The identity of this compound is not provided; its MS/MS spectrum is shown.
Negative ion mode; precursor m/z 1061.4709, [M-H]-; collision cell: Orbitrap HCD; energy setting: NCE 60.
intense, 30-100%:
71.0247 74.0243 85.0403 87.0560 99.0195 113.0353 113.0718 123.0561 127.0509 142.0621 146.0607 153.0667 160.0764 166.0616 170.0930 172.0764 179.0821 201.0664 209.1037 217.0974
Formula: C54H66N10O13
Smiles: CC(NC(=O)C(Cc1ccccc1)NC(=O)C(CCC(N)=O)NC(=O)CNC(=O)C1CCCN1C(=O)C(Cc1ccccc1)NC(=O)C(N)Cc1ccc(O)cc1)C(=O)NC(Cc1ccccc1)C(=O)NC(CO)C(=O)O
Name: chemerin C-terminal peptide
